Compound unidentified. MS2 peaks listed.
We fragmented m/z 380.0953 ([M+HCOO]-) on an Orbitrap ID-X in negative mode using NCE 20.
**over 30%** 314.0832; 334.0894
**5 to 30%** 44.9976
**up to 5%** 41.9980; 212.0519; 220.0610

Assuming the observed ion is [M+HCOO]-, M is 380.0953 - 44.9982 = 335.0971 Da.
37 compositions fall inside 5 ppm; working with C17H15F2NO4 (+0.5 ppm; RDBE 10).
The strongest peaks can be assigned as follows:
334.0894 C17H14F2NO4-, loss of formic acid from the adduct (CH2O2)
314.0832 C17H13FNO4-, loss of CH3FO2
220.0610 C11H10NO4-, loss of C7H6F2O2
44.9976 CHO2-, loss of C17H15F2NO4
Interpreted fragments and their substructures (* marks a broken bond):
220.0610 *C(=O)NCC(C)(O)c1ccc2c(c1)OCO2
Assigned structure CC(O)(CNC(=O)c1ccc(F)cc1F)c1ccc2c(c1)OCO2; molecular formula C17H15F2NO4.
